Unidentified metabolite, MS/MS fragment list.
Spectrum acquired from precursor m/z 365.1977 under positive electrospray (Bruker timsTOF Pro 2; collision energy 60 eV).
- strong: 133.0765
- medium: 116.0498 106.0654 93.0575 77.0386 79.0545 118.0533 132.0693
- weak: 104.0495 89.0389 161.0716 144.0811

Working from [M+H]+: M = 365.1977 - 1.0073 = 364.1904 Da.
formula_candidates=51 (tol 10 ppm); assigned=C21H24N4O2; error=+1.4 ppm; rdbe=12
Candidate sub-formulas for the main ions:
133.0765 C8H9N2+, loss of C13H16N2O2
132.0693 C8H8N2+, loss of C13H17N2O2
118.0533 C7H6N2+, loss of C14H19N2O2
116.0498 C8H6N+, loss of C13H19N3O2
106.0654 C7H8N+, loss of C14H17N3O2
104.0495 C7H6N+, loss of C14H19N3O2
93.0575 C6H7N+, loss of C15H18N3O2
79.0545 C6H7+, loss of C15H18N4O2
77.0386 C6H5+, loss of C15H20N4O2; phenyl
Conclusion: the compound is O=C(Nc1ccccc1)C1CCN(C(=O)c2ccc3c(n2)CNCC3)CC1, formula C21H24N4O2.
